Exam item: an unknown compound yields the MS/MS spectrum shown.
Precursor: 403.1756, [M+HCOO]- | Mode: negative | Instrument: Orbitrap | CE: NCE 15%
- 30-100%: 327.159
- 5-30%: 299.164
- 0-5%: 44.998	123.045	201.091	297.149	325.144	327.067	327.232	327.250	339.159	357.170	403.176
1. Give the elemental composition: C21H26O5
2. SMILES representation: C1(=O)CC2(C)C(CCC2(O)C(=O)CO)C2CCC3=CC(=O)C=CC3(C)C12
3. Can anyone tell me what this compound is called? prednisone
